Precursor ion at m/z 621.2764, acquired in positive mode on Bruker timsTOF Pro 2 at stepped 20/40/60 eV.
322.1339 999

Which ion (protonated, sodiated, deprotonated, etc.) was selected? [2M+Na]+
Neutral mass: 299.1434
Write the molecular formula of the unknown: C17H18FN3O
Formula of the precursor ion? C34H36F2N6NaO2+
RDBE: 10
